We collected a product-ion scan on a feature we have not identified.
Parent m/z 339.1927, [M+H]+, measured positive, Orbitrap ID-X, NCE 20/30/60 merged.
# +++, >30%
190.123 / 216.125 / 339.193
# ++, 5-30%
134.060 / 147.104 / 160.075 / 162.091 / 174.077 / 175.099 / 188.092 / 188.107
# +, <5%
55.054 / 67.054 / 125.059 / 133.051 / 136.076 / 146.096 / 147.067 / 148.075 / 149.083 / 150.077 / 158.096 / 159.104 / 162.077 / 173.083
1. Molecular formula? C18H22N6O
2. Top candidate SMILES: c1ccc(N2CCCC(Nc3ncnc4c3cnn4C)C2)cc1OC
